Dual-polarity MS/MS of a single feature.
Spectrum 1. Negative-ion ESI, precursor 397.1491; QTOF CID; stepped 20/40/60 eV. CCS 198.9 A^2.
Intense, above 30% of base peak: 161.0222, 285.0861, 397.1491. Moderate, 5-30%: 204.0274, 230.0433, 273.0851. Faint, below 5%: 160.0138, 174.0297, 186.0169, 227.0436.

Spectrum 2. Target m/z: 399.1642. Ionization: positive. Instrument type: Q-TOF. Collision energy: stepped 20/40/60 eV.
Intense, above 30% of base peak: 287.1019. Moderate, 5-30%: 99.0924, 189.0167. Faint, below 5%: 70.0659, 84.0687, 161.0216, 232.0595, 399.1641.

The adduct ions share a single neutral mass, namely 398.1564 from 397.1491 as [M-H]-, 398.1569 from 399.1642 as [M+H]+.
1. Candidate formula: C18H21F3N4O3
2. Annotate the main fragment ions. from the [M-H]- precursor, 285.0861 C13H12F3N2O2-, 273.0851 C12H12F3N2O2-, 230.0433 C10H7F3NO2-, 204.0274 C8H5F3NO2-, 161.0222 C7H4F3O-
3. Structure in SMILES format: C1CN(C(=O)c2ccc(C(F)(F)F)cc2O)CCN1Cc1nc(C(C)C)no1
4. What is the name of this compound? 2-(4-{[3-(propan-2-yl)-1,2,4-oxadiazol-5-yl]methyl}piperazine-1-carbonyl)-5-(trifluoromethyl)phenol
